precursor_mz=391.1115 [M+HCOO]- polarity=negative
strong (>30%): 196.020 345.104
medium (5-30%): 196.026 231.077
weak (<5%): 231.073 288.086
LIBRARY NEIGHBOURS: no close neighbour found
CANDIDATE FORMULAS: C9H18F3N6O3P (+0.8 ppm), C18H16F2N2O3 (+1.2 ppm), C10H23N2O9P (-2.4 ppm), C10H20F2N4O5S (+3.0 ppm), C12H26O7S2 (+3.8 ppm); 87 CHNOPSFCl formulas within 10 ppm
FORMULA: C18H16F2N2O3
FRAGMENTS: 345.104 C18H15F2N2O3-; 288.086 C16H12F2NO2-; 231.077 C12H11N2O3-
GROUPS: amide; benzene ring; aryl fluoride
SMILES: C(=O)(CNC(=O)c1ccc(F)c(F)c1)N(C)c1ccc2c(c1)CCO2
NAME: 2-[(3,4-difluorophenyl)formamido]-N-(2,3-dihydro-1-benzofuran-5-yl)-N-methylacetamide
INSTRUMENT: Bruker timsTOF Pro 2
COLLISION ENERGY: 20 eV
CCS: 178.9
